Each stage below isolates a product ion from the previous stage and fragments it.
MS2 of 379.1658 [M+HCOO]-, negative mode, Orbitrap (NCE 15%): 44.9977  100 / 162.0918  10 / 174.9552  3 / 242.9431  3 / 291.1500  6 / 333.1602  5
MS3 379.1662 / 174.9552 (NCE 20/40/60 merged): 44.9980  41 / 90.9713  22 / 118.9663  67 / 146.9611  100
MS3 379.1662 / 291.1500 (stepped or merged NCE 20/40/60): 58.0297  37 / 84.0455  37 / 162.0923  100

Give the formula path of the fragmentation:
C22H23N2O4-, minus C3H4O3 gives C19H19N2O-
Formula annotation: C21H22N2O2
Write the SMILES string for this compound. N(C(=O)CC1c2ccccc2C=CN1C(C)=O)C(C)c1ccccc1
